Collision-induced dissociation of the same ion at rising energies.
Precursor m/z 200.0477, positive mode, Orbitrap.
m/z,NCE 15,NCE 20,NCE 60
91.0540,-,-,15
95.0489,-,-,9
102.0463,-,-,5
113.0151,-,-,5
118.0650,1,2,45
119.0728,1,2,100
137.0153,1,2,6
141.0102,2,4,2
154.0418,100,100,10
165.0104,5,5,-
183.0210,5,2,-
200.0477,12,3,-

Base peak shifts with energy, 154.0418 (C8H9ClN+) first, then 119.0728 (C8H9N+) at the top of the ramp.
{"adduct": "[M+H]+", "fragments": "154.0418 C8H9ClN+, 119.0728 C8H9N+, 118.0650 C8H8N+, 91.0540 C7H7+", "formula": "C9H10ClNO2", "smiles": "NC(Cc1ccc(Cl)cc1)C(=O)O", "name": "Fenclonine"}
